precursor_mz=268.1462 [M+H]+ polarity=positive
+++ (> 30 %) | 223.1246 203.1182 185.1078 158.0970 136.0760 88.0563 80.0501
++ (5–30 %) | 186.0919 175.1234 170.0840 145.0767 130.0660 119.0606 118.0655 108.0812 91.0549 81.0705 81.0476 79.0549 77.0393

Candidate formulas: C15H22ClNO (-0.3 ppm), C10H19F2N3O3 (-2.0 ppm), C13H18FN3O2 (+2.3 ppm), C11H23FNO3P (-3.9 ppm), C13H21N3OS (-6.0 ppm); 10 CHNOPSFCl formulas within 10 ppm. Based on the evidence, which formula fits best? C13H18FN3O2. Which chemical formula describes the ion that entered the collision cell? C13H19FN3O2+. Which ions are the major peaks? 203.1182 C12H15N2O+, 185.1078 C12H13N2+, 88.0563 C4H7FN+. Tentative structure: NC(=O)C1CC(F)CN1Cc1noc2c1CCCC2. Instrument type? Bruker timsTOF Pro 2. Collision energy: 40 eV. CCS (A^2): 161.4.
